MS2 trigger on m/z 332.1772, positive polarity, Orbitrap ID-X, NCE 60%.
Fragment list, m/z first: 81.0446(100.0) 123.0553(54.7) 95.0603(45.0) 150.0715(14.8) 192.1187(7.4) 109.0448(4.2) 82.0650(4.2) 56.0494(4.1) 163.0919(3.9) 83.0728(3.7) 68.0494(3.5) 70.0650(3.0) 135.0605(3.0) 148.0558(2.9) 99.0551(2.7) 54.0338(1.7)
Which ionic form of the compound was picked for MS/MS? [M+H]+. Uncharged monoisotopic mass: 331.1696. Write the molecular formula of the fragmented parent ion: C18H23FN3O2+. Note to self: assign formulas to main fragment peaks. 192.1187 C12H15FN+; 150.0715 C9H9FN+; 123.0553 C6H7N2O+; 109.0448 C7H6F+; 95.0603 C5H7N2+; 82.0650 C5H8N+; 81.0446 C4H5N2+; 56.0494 C3H6N+. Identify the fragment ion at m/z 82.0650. C5H8N+. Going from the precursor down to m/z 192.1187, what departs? C6H8N2O2. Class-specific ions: 109.0448 = fluorobenzyl. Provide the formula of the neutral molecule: C18H22FN3O2. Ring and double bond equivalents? 9. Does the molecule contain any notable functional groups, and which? amide; alcohol; benzene ring; piperidine; imidazole; aryl fluoride. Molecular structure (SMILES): O=C(CCc1cnc[nH]1)N1CCC(O)(Cc2ccccc2F)CC1.
